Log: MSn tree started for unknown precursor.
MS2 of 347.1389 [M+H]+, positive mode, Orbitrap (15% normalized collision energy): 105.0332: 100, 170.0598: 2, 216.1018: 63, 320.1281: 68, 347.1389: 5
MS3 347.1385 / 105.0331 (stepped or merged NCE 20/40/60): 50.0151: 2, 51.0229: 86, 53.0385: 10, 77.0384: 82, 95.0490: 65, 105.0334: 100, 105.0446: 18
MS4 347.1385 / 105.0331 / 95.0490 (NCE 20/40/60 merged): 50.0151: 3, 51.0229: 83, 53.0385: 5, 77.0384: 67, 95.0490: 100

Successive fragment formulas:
C21H19N2O3+, minus C14H14N2O2 gives C7H5O+
formula	C21H18N2O3
smiles	CCOC(=O)CC1(C#N)c2ccccc2C=CN1C(=O)c1ccccc1
